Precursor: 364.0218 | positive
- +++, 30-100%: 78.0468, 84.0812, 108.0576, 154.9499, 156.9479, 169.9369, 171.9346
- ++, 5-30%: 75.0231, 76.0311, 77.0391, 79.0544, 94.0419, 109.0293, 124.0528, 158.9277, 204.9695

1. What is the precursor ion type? [M+H]+
2. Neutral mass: 363.0140
3. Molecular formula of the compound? C13H18BrNO4S
4. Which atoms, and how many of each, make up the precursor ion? C13H19BrNO4S+
5. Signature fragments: 84.0812 = tetrahydropyridinium (piperidine type), 77.0391 = phenyl
6. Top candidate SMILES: C1CCCN(S(=O)(=O)c2cc(OC)c(Br)cc2OC)C1
7. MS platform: Bruker timsTOF Pro 2
8. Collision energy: 60 eV
9. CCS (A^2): 169.6
